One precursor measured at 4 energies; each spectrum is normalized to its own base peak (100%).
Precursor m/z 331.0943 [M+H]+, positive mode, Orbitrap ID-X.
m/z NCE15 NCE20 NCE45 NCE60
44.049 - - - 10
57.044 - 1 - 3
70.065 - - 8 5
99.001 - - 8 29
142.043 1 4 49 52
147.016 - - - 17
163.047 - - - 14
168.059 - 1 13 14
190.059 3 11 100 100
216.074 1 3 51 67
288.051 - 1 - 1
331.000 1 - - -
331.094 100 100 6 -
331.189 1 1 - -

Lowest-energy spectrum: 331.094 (C12H14F3N6S+) on top. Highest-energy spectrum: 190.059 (C7H7F3N3+) on top.
Q: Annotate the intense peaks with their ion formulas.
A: 216.074 C9H9F3N3+; 190.059 C7H7F3N3+; 168.059 C7H10N3S+; 147.016 C5H2F3N2+; 142.043 C5H8N3S+; 99.001 C3H3N2S+
Q: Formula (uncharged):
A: C12H13F3N6S
Q: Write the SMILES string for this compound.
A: Cc1nnc(N2CCN(c3cc(C(F)(F)F)ncn3)CC2)s1
